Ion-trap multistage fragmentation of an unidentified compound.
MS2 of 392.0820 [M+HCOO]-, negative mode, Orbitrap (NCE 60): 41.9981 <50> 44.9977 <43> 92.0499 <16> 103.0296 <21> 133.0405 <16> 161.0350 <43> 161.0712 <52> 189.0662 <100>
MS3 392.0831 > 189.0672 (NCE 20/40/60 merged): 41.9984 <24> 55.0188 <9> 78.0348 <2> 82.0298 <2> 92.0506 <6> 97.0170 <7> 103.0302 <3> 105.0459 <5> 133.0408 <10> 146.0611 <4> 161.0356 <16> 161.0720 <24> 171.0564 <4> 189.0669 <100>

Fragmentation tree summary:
C18H16ClFN3O4- -(C8H7ClFNO2)-> C10H9N2O2-
Elemental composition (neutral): C17H15ClFN3O2
Any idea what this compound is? EiM08-09420
Identify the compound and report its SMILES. O=C(NCc1cccnc1)C1CC(=O)N(c2ccc(Cl)c(F)c2)C1
